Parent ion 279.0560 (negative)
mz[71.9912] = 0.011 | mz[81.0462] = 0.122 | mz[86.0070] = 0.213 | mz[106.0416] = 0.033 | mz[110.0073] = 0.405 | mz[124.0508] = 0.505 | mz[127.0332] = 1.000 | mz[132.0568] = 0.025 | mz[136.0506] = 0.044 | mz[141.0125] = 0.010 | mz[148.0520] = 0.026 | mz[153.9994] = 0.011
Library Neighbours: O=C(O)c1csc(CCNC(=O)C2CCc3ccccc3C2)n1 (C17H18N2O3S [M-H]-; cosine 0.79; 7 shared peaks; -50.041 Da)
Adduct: [M-H]-
Candidate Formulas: C11H12N4O3S (+0.9 ppm), C6H15F2N2O6P (-1.1 ppm), C6H12F4N4O2S (+5.6 ppm), C8H11ClF2N6O (-6.5 ppm), C8H14Cl2N6O (+9.5 ppm); 45 CHNOPSFCl formulas within 10 ppm
Formula: C11H12N4O3S
Groups: carboxylic acid, amide, pyrazole, thiazole
Smiles: Cc1cc(C(=O)NCCc2nc(C(=O)O)cs2)n[nH]1
Instrument: Bruker timsTOF Pro 2
Collision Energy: 40 eV
Ccs: 163.7
